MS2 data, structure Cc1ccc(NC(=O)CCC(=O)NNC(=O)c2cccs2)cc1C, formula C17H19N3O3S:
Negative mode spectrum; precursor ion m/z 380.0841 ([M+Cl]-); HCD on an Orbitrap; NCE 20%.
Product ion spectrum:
MZ | Relative
:-: | :-:
141.0122 | 13
202.0867 | 4
223.0180 | 6
344.1075 | 100
